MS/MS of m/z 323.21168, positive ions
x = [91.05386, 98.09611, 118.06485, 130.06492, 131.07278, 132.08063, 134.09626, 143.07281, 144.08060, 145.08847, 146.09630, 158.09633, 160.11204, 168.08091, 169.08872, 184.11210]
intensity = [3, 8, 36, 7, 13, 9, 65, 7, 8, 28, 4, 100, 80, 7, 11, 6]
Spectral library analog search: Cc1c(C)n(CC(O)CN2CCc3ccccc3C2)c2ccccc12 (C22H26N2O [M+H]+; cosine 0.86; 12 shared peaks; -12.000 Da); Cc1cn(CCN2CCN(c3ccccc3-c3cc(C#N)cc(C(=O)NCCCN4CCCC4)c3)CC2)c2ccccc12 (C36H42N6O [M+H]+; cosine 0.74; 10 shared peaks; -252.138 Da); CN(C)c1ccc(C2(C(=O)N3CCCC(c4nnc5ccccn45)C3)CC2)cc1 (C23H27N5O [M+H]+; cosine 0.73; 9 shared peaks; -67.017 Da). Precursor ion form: [M+H]+. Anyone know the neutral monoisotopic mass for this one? 322.2045. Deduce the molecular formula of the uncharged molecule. C21H26N2O. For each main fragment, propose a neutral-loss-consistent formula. 160.11204 C11H14N+; 158.09633 C11H12N+; 134.09626 C9H12N+. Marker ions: 130.06492 = indolylmethyl (quinolinium). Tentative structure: Cc1ccc(NCC(O)Cn2c(C)c(C)c3ccccc32)cc1C. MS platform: Orbitrap ID-X. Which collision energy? NCE 60.
